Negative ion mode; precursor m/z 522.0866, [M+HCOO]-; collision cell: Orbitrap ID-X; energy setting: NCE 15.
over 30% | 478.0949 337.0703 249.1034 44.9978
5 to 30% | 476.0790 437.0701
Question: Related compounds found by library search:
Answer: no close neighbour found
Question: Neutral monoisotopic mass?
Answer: 477.0883
Question: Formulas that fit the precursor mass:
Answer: C21H15F4N5O2S (+0.3 ppm), C16H25ClFNO10S (+2.6 ppm), C21H13ClFN9O2 (+4.0 ppm); 203 CHNOPSFCl formulas within 5 ppm
Question: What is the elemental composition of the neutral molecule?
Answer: C21H15F4N5O2S
Question: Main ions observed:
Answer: 478.0949 C21H16F4N5O2S-, 476.0790 C21H14F4N5O2S-, 437.0701 C19H13F4N4O2S-
Question: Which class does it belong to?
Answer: Azolidines / Imidazolidines
Question: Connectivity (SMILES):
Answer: CNC(=O)c1ccc(N2C(=S)N(c3cnc(C#N)c(C(F)(F)F)c3)C(=O)C23CCC3)cc1F
Question: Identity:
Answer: apalutamide
